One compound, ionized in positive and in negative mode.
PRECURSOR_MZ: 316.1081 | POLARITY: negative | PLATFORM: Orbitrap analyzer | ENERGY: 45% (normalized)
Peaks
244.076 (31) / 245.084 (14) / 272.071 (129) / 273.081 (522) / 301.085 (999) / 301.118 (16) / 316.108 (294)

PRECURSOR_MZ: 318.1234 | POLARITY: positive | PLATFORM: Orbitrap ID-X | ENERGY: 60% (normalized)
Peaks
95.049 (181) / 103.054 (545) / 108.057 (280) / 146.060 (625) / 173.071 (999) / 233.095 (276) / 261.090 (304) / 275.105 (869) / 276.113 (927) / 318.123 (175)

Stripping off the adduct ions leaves 317.1154 from 316.1081 as [M-H]-; 317.1161 from 318.1234 as [M+H]+.
Suggest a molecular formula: C19H15N3O2. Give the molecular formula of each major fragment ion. from the [M+H]+ precursor, 276.113 C17H14N3O+; 108.057 C7H8O+; 95.049 C6H7O+. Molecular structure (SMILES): c1(-c2cc3nc(-c4ccccc4)cc(=O)n3[nH]2)cccc(OC)c1.
